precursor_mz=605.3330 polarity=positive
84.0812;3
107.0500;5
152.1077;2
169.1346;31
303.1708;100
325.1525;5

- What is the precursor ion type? [2M+H]+
- what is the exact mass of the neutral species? 302.1630
- Empirical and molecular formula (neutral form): C17H22N2O3
- Assign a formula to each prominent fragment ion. 303.1708 C17H23N2O3+; 169.1346 C9H17N2O+; 107.0500 C7H7O+
- Structure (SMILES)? O=C(Cc1ccc(O)cc1)N1CCC(N2CCCC2=O)CC1
- MS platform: Bruker timsTOF Pro 2
- CE: stepped 20/40/60 eV
- Collision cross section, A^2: 240.8
